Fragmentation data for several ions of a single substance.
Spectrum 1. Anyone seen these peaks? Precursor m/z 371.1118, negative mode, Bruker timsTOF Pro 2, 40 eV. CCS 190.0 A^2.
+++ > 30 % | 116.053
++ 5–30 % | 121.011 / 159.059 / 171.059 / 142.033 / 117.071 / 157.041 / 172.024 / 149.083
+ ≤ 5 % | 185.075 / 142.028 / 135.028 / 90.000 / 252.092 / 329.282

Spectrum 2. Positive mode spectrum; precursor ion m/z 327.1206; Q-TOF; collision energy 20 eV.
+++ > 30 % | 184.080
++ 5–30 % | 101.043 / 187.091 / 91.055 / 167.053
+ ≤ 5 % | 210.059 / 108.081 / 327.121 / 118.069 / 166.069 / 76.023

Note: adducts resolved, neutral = 326.1136 from 371.1118 as [M+HCOO]-, 326.1133 from 327.1206 as [M+H]+.
Question: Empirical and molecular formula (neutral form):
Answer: C15H22N2O2S2
Question: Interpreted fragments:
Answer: from the [M+HCOO]- precursor, 171.059 C7H11N2OS-; 159.059 C6H11N2OS-; 142.033 C6H8NOS-; 121.011 C7H5S-; 116.053 C5H10NS-
Question: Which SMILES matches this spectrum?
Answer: O=C(NCCS(=O)Cc1ccccc1)NC1CCCSC1
